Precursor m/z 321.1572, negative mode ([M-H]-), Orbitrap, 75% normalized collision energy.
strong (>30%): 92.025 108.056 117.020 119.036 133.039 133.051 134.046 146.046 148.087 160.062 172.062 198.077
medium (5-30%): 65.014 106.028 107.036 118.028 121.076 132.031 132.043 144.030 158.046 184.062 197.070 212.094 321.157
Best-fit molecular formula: C16H18N8
Write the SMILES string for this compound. Cc1cc(N2CC3CN(c4ncnc5nc[nH]c45)CC3C2)ncn1
Q: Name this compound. 6-[5-(6-methylpyrimidin-4-yl)-octahydropyrrolo[3,4-c]pyrrol-2-yl]-9H-purine
